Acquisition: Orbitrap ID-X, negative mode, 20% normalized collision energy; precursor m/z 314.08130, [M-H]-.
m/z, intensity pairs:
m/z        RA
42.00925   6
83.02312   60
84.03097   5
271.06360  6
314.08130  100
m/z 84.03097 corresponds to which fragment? CH2N5-
From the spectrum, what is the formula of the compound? C15H14ClN5O
Assigned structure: Clc1ccc(COc2ccc(CNc3nn[nH]n3)cc2)cc1
